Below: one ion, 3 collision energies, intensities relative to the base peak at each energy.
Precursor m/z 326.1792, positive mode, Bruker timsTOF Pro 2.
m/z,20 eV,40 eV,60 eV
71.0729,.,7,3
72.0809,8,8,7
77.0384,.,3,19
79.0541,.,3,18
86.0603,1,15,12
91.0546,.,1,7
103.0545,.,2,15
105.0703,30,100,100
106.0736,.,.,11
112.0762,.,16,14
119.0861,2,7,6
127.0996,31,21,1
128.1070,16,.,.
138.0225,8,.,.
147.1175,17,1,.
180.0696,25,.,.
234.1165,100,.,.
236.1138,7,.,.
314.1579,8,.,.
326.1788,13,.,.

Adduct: [M+H]+
Fragments: 234.1165 C10H20NO3S+; 180.0696 C6H14NO3S+; 147.1175 C11H15+; 128.1070 C7H14NO+; 127.0996 C7H13NO+; 86.0603 C4H8NO+; 79.0541 C6H7+; 77.0384 C6H5+
Formula: C17H27NO3S
Smiles: Cc1ccccc1C(C)(C)CNC(=O)C(C)S(=O)(=O)C(C)C
Name: N-[2-methyl-2-(2-methylphenyl)propyl]-2-(propane-2-sulfonyl)propanamide
